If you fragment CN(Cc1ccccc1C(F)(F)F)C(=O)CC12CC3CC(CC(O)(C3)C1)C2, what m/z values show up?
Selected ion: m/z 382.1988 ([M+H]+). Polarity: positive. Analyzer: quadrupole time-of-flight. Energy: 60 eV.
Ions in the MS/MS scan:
S (> 30 %) at m/z 93.0705 150.0717 159.0419.
M (5–30 %) at m/z 77.0393 91.0547 95.0497 107.0859 109.0452.
